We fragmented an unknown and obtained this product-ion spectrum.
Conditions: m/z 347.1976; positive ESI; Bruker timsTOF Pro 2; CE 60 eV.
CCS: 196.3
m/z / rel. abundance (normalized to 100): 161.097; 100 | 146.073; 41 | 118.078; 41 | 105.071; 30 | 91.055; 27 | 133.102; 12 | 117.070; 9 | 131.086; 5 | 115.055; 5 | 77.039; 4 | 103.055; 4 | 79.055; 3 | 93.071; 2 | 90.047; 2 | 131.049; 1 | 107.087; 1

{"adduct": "[M+H]+", "formula": "C19H26N2O4", "smiles": "CC(C)(C)c1ccc(C(=O)NCC(=O)NC2C(=O)OCC2(C)C)cc1"}
